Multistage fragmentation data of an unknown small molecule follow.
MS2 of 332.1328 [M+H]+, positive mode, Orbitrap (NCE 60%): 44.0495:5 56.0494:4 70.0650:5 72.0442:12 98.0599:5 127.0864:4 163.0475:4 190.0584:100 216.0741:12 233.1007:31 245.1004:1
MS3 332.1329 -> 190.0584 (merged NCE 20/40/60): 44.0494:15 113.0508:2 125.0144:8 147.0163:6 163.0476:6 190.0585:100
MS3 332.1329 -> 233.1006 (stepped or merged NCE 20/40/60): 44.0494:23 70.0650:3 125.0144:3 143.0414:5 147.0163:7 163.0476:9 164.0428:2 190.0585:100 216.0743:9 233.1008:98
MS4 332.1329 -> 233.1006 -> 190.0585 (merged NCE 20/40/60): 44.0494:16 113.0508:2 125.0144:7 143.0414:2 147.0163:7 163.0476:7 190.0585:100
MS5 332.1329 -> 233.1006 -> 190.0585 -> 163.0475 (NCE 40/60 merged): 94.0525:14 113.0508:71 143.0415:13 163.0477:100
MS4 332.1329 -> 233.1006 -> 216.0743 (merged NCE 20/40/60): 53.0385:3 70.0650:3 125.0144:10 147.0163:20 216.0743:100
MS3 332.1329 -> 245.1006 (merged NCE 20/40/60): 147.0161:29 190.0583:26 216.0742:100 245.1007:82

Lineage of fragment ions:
C13H17F3N5O2+ -(C6H10N2O2)-> C7H7F3N3+
C13H17F3N5O2+ -(C4H5NO2)-> C9H12F3N4+ -(C2H5N)-> C7H7F3N3+ -(CHN)-> C6H6F3N2+
C13H17F3N5O2+ -(C4H5NO2)-> C9H12F3N4+ -(H3N)-> C9H9F3N3+
C13H17F3N5O2+ -(C3H5NO2)-> C10H12F3N4+
{"formula": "C13H16F3N5O2", "smiles": "c1nc(N2CCN(C(=O)CNC(C)=O)CC2)cc(C(F)(F)F)n1"}
